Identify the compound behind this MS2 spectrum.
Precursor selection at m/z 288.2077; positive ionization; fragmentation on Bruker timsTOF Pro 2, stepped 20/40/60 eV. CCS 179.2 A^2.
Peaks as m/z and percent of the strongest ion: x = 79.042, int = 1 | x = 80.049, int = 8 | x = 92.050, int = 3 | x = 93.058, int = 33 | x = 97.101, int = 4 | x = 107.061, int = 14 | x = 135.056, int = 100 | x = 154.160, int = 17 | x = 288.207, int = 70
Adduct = [M+H]+
Formula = C17H25N3O
Smiles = C=CCN(CC1CCCCC1)C(=O)NCc1ccncc1
